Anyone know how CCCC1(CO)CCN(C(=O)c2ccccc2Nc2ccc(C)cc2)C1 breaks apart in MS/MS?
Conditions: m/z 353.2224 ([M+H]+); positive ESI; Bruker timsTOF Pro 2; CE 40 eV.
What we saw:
HIGH: 210.0923 | MID: 195.0687 | LOW: 144.1390
